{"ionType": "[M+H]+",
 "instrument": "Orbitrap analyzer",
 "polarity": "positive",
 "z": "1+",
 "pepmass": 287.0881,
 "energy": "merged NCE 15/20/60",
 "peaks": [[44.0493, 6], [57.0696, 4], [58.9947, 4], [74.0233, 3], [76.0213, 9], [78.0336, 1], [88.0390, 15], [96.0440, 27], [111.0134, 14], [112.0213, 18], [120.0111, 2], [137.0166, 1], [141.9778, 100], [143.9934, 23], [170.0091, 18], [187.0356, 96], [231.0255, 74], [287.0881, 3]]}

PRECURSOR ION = C12H19N2O2S2+
NEUTRAL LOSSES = C4H8 (butene) to 231.0255; C5H8O2 (a Boc group, as isobutene + CO2) to 187.0356
FORMULA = C12H18N2O2S2
RDBE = 5
SMILES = CC(C)(C)OC(=O)NCCSSc1ccccn1
